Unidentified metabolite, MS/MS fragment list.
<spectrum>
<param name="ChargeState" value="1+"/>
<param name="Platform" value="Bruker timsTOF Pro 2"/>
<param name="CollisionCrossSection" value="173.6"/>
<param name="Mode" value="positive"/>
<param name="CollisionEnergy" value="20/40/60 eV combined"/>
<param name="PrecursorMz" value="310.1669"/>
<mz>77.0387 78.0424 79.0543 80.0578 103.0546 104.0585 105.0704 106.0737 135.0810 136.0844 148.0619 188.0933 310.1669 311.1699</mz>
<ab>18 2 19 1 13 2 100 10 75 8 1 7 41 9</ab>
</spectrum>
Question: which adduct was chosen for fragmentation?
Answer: [M+H]+
Question: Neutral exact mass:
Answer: 309.1590
Question: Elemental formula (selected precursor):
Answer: C17H20N5O+
Question: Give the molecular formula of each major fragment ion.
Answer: 135.0810 C9H11O+, 105.0704 C8H9+, 79.0543 C6H7+
Question: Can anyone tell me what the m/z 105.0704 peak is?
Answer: C8H9+
Question: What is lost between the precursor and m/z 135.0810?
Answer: C8H9N5
Question: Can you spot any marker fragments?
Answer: 77.0387 = phenyl
Question: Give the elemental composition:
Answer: C17H19N5O
Question: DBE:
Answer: 11
Question: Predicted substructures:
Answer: methoxy, benzene ring, imidazole, pyrimidine
Question: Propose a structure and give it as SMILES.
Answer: COc1c(C)cccc1CNc1ncnc2c1ncn2C1CC1
